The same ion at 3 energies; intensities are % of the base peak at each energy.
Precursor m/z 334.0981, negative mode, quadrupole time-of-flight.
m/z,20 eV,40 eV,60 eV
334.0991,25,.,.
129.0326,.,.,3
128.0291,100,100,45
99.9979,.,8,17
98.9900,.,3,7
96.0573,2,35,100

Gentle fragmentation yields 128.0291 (C4H6N3S-) as the main ion, while stronger fragmentation makes 96.0573 (C4H6N3-) the main ion.
Which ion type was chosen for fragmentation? [M-H]-
Q: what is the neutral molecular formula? C14H17N5O3S
SMILES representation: CCn1cnnc1SCCC(=O)Nc1cccc([N+](=O)[O-])c1C
Record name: 3-[(4-ethyl-4H-1,2,4-triazol-3-yl)sulfanyl]-N-(2-methyl-3-nitrophenyl)propanamide
